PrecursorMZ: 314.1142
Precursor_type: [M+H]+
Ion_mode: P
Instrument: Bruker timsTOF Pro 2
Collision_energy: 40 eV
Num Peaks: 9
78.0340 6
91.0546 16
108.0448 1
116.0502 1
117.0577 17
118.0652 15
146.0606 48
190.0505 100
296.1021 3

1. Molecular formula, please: C16H15N3O4
2. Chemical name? N-(3-methoxypyridin-2-yl)-4-(2-oxo-1,3-oxazolidin-3-yl)benzamide
3. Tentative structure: COc1cccnc1NC(=O)c1ccc(N2CCOC2=O)cc1
